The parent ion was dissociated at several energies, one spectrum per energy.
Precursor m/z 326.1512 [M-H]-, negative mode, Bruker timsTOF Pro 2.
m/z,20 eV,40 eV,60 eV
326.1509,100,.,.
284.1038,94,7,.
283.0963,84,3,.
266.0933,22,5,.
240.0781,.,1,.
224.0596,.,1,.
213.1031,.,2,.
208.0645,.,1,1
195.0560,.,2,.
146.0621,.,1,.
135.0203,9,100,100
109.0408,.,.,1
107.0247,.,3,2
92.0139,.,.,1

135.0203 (C6H3N2O2-) becomes the base peak at high energy, while 326.1509 (C18H20N3O3-) holds that role at low energy.
Question: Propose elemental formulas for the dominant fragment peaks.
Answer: 284.1038 C15H14N3O3-; 283.0963 C15H13N3O3-; 266.0933 C15H12N3O2-; 135.0203 C6H3N2O2-
Question: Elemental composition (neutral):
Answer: C18H21N3O3
Question: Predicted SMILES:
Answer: CC(=O)NCc1ccc(C(=O)Nc2ncccc2OC(C)C)cc1
